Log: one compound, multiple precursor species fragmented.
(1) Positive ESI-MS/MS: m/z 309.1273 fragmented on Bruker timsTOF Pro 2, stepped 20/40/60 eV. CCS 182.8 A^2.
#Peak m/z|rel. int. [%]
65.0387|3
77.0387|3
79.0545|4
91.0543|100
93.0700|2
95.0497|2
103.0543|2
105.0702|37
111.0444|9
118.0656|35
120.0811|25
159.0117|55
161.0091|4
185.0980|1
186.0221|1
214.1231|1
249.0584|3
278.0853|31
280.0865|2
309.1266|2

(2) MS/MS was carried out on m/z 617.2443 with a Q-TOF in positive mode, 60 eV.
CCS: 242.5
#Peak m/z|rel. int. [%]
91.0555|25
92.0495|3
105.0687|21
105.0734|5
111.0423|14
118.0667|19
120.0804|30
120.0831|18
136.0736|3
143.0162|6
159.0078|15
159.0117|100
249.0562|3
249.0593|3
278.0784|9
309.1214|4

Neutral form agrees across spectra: 308.1200 from 309.1273 as [M+H]+, 308.1185 from 617.2443 as [2M+H]+.
1. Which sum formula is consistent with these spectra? C15H20N2O3S
2. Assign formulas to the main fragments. from the [2M+H]+ precursor, 159.0117 C6H7O3S+; 120.0804 C8H10N+; 118.0667 C8H8N+; 105.0687 C8H9+; 91.0555 C7H7+
3. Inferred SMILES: CNCc1ccc(CNS(=O)(=O)c2cc(C)oc2C)cc1
